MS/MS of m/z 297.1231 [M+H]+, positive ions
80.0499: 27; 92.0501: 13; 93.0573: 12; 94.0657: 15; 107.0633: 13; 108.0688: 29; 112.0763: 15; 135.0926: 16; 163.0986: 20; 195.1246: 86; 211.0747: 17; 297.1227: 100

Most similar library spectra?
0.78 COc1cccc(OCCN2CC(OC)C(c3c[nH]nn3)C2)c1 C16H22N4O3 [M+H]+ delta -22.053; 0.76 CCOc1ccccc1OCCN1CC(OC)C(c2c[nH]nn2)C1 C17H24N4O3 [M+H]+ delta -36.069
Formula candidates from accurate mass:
C12H17ClN6O (+2.0 ppm), C12H16F4N2O2 (+3.5 ppm), C17H19ClF2 (+5.0 ppm), C8H21N6O2PS (-8.8 ppm), C9H17FN4O6 (+8.8 ppm); 35 CHNOPSFCl formulas within 10 ppm
MolecularFormula:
C12H17ClN6O
Enter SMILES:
[nH]1cc(C2CN(CCn3cc(Cl)cn3)CC2OC)nn1
Molecule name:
4-[(3S,4S)-1-[2-(4-chloro-1H-pyrazol-1-yl)ethyl]-4-methoxypyrrolidin-3-yl]-1H-1,2,3-triazole
Which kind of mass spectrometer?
Bruker timsTOF Pro 2
Collision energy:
20/40/60 eV combined
Collision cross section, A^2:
165.8
